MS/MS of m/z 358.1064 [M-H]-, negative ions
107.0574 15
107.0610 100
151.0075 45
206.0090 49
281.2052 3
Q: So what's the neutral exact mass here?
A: 359.1149
Q: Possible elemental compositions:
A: C9H22ClN7O4S (-1.6 ppm), C17H18ClN5O2 (-3.4 ppm), C20H19F2NOS (-5.2 ppm), C14H18F5NO4 (-5.4 ppm), C23H13N5 (-9.5 ppm); 91 CHNOPSFCl formulas within 10 ppm
Q: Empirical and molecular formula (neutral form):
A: C17H18ClN5O2
Q: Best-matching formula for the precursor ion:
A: C17H17ClN5O2-
Q: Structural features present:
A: amide, pyridine, imidazole, pyrazole, aryl chloride
Q: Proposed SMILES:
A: CC1Cc2c(C(=O)NCc3cn4cc(Cl)ccc4n3)n[nH]c2C(C)O1
Q: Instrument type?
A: Bruker timsTOF Pro 2
Q: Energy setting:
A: 60 eV
Q: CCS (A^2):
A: 193.5
